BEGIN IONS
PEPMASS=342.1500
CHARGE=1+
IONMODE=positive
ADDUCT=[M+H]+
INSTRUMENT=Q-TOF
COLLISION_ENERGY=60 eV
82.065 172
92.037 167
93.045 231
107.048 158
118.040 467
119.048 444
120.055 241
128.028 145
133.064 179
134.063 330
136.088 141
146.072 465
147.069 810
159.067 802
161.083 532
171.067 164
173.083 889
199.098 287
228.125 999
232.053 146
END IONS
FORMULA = C16H19N7S
SMILES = c1nc(Sc2nnc(C3CCNCC3)n2C2CC2)c2cc[nH]c2n1
